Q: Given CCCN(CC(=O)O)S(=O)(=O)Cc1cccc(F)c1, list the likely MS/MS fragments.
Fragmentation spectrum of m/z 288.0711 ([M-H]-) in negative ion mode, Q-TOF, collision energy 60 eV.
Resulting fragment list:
109.046   100; 79.957   42; 89.040   26; 116.071   24; 63.963   8; 108.038   3; 95.028   3
